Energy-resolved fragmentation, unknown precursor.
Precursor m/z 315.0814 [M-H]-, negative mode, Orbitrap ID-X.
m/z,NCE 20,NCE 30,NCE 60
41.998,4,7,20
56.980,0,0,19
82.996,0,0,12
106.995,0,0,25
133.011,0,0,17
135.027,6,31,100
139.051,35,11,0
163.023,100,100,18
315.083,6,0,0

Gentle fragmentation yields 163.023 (C9H7OS-) as the main ion, while stronger fragmentation makes 135.027 (C8H7S-) the main ion.
Formula	C16H16N2O3S
Smiles	C(NC(=O)c1c(C)noc1C)C(c1ccco1)c1cccs1
Name	N-[2-(furan-2-yl)-2-(thiophen-2-yl)ethyl]-3,5-dimethyl-1,2-oxazole-4-carboxamide
